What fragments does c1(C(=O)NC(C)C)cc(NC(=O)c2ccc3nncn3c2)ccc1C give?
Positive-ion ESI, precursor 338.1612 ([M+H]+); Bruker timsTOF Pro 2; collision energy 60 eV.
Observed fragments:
| m/z | rel. int. | ion |
|---|---|---|
| 77.0392 | 6 | C6H5+ |
| 91.0297 | 10 |  |
| 93.0454 | 14 |  |
| 106.0657 | 8 | C7H8N+ |
| 118.0403 | 35 | C6H4N3+ |
| 119.0245 | 36 |  |
| 119.0481 | 31 | C8H7O+ |
| 146.0356 | 100 | C7H4N3O+ |
| 167.0734 | 7 |  |
| 169.0772 | 6 |  |
| 205.0766 | 9 |  |
| 208.0732 | 9 |  |
CCS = 178.6
